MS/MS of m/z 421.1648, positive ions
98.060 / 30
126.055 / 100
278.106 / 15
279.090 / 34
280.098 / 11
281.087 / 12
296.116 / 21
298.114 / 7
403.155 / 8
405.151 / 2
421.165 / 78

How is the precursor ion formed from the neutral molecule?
[M+H]+
Anyone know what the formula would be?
C20H25ClN4O4
What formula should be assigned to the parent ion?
C20H26ClN4O4+
Main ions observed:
403.155 C20H24ClN4O3+; 296.116 C14H19ClN3O2+; 279.090 C14H16ClN2O2+; 278.106 C14H17ClN3O+; 126.055 C6H8NO2+; 98.060 C5H8NO+
Which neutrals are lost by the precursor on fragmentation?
H2O (water) to 403.155
Present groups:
amide, lactam, benzene ring, aryl chloride
Output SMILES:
O=C(CN1CCCC1=O)NCC(NC(=O)CN1CCCC1=O)c1ccc(Cl)cc1
MS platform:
Bruker timsTOF Pro 2
CE:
20 eV
CCS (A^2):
199.6
